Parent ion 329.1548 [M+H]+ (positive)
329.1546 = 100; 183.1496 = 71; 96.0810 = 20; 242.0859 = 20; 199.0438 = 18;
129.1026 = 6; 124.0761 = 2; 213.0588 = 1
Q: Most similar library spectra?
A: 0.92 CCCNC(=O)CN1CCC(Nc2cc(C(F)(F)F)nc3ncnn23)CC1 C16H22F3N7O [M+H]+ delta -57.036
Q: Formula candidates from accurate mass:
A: C18H23F3S (+0.8 ppm), C15H22ClFN4O (+2.8 ppm), C15H21F5O2 (+4.1 ppm), C16H17FN6O (+8.3 ppm); 48 CHNOPSFCl formulas within 10 ppm
Q: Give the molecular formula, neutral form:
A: C15H22ClFN4O
Q: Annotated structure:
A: CCCNC(=O)CN1CCC(Nc2ncc(Cl)cc2F)CC1
Q: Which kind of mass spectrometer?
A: Bruker timsTOF Pro 2
Q: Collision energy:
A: 20 eV
